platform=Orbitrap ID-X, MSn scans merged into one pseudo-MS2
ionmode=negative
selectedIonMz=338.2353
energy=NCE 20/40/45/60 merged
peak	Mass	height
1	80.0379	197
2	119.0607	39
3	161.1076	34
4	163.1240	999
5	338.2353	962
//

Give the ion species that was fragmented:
[M-H]-
So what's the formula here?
C20H29N5
Which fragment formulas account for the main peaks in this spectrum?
163.1240 C10H15N2-; 161.1076 C10H13N2-; 119.0607 C7H7N2-; 80.0379 C4H4N2-
Any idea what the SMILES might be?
C1CCCC(C(NCc2ccnc(N3CCCC3)c2)c2ncc[nH]2)C1
